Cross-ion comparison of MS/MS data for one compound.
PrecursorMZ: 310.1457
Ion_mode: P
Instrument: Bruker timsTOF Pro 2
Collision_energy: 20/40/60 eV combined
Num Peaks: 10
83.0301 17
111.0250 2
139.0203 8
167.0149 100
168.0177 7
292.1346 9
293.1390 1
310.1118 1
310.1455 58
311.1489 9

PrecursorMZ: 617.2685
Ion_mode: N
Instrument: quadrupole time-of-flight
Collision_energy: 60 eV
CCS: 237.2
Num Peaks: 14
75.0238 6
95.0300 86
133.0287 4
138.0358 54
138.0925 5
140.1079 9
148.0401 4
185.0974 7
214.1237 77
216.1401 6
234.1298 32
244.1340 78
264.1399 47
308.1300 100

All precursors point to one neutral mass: 309.1384 from 310.1457 as [M+H]+; 309.1379 from 617.2685 as [2M-H]-.
Formula: C16H20FNO4
Fragments: from the [2M-H]- precursor, 308.1300 C16H19FNO4-; 244.1340 C15H18NO2-; 214.1237 C14H16NO-; 138.0358 C7H5FNO-; 95.0300 C6H4F-
Smiles: CCCC1(CO)CCN(C(=O)c2ccc(C(=O)O)cc2F)C1
